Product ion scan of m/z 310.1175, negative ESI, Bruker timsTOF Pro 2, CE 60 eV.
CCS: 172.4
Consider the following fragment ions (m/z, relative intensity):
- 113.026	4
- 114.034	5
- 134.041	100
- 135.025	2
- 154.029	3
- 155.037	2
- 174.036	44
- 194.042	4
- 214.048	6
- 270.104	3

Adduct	[M-H]-
Formula	C15H16F3N3O
Smiles	Cc1cc(NC(=O)CCc2cnn(C)c2)ccc1C(F)(F)F
